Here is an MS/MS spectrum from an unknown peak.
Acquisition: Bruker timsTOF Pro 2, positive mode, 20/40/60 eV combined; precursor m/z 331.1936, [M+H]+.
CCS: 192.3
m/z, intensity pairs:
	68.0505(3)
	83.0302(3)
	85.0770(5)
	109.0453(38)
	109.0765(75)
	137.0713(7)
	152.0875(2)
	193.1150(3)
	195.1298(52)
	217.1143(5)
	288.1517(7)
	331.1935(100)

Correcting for [M+H]+, the parent compound comes out at 331.1936 - 1.0073 = 330.1863 Da.
29 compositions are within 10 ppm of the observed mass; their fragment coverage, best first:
C18H23FN4O +2.2 ppm, 93%
C15H24F2N4O2 -1.2 ppm, 89%
C16H28FN2O2P -2.8 ppm, 89%
C17H28ClFN2O -3.3 ppm, 87%
The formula C18H23FN4O best accounts for the observed fragments, at +2.2 ppm and RDBE 9.
Formulas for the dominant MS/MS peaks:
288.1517 C16H19FN3O+, loss of C2H5N
195.1298 C11H16FN2+, loss of C7H8N2O
137.0713 C7H9N2O+, loss of C11H15FN2
109.0765 C6H9N2+, loss of C12H15FN2O
109.0453 C7H6F+, loss of C11H18N4O; fluorobenzyl
Substructure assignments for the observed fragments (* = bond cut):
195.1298 *N1CCN(Cc2cccc(F)c2)CC1
137.0713 *C(=O)Cc1c(C)n[nH]c1C
109.0765 *Cc1c(C)n[nH]c1C
109.0453 *Cc1cccc(F)c1
Our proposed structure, Cc1n[nH]c(C)c1CC(=O)N1CCN(Cc2cccc(F)c2)CC1, matches the formula C18H23FN4O.
